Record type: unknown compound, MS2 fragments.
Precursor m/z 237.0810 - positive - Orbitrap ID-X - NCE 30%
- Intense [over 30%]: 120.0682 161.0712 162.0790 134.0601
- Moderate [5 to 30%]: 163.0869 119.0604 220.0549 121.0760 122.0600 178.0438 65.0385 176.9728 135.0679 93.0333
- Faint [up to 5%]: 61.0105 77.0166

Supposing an [M+H]+ ion, M works out to 237.0810 - 1.0073 = 236.0737 Da.
8 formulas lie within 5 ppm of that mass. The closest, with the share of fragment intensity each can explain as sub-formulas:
C10H12N4OS +2.3 ppm, 98%
C7H13FN4O2S -2.5 ppm, 49%
C5H7F3N8 -3.6 ppm, 40%
C8H17N2O2PS -4.7 ppm, 40%
C8H14FN2O3P +4.7 ppm, 36%
The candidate C10H12N4OS wins on explained fragment intensity; error +2.3 ppm, RDBE 7.
Given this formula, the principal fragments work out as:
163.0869 C9H11N2O+, loss of CH2N2S
162.0790 C9H10N2O+, loss of CH3N2S
161.0712 C9H9N2O+, loss of CH4N2S
134.0601 C8H8NO+, loss of C2H5N3S
120.0682 C7H8N2+, loss of C3H5N2OS
For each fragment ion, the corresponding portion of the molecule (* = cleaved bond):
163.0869 *N=Cc1ccc(NC(C)=O)cc1
162.0790 *N=Cc1ccc(NC(C)=O)cc1
161.0712 *N=Cc1ccc(NC(C)=O)cc1
134.0601 *c1ccc(NC(C)=O)cc1
Spectrum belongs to Thiacetazone (C10H12N4OS); structure given as CC(=O)Nc1ccc(C=NNC(N)=S)cc1.
Structural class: Benzene and substituted derivatives / Anilides
